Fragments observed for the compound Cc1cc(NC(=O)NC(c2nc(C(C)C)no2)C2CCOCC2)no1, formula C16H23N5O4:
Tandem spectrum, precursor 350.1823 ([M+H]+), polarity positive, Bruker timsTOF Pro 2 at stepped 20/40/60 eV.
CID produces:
125.0350; 100 / 114.0917; 75 / 97.0651; 33 / 226.1558; 28 / 99.0556; 14 / 69.9925; 9 / 350.1820; 5 / 67.0542; 4
Collision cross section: 185.1
